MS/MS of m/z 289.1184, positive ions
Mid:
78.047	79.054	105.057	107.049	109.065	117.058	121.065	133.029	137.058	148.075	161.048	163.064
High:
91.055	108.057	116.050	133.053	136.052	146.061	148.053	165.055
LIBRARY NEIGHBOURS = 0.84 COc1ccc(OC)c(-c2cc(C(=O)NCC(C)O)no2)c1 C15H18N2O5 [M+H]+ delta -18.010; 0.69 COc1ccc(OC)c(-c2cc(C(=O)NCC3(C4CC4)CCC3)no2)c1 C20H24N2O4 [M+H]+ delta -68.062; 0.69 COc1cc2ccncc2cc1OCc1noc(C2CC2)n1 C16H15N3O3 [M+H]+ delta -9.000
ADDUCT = [M+H]+
FORMULA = C15H16N2O4
FRAGMENTS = 146.061 C9H8NO+, 136.052 C8H8O2+, 108.057 C7H8O+
SMILES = COc1ccc(OC)c(-c2cc(C(=O)NC3CC3)no2)c1
INSTRUMENT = Bruker timsTOF Pro 2
COLLISION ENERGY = 40 eV
CCS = 170.2
